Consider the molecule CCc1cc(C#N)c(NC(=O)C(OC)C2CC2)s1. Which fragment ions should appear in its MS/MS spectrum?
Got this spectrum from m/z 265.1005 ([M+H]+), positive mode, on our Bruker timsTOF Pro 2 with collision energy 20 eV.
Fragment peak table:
strong (>30%): 233.075 [C12H13N2OS+] 179.028 [C8H7N2OS+] 205.080 [C11H13N2S+] 191.066 [C10H11N2S+]
medium (5-30%): 163.033 [C8H7N2S+] 172.100 151.033 [C7H7N2S+] 113.060 [C6H9O2+] 85.066 [C5H9O+] 81.035 218.052 [C11H10N2OS+] 207.058 [C10H11N2OS+] 215.063 124.024 [C6H6NS+] 165.050 [C8H9N2S+] 190.057 [C10H10N2S+]
weak (<5%): 153.048 [C7H9N2S+] 205.042 [C10H9N2OS+] 223.056 [C10H11N2O2S+]
